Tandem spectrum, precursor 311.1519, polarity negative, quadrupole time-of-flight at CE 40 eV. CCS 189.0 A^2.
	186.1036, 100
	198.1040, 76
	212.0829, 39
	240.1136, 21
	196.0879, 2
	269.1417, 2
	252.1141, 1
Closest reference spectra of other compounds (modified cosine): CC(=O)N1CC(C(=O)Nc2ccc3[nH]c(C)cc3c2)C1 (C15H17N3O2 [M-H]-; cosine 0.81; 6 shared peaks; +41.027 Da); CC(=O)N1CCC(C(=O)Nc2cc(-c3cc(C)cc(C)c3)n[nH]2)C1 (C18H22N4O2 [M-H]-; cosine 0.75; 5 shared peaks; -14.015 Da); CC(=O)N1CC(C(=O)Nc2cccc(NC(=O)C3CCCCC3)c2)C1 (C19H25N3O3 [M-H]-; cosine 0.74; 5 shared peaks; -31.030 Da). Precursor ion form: [M-H]-. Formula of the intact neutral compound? C17H20N4O2. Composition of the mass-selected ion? C17H19N4O2-. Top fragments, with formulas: 212.0829 C12H10N3O-, 198.1040 C12H12N3-, 186.1036 C11H12N3-. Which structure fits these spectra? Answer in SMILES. CC(=O)N1CC(C(=O)Nc2cc(-c3cc(C)cc(C)c3)n[nH]2)C1.
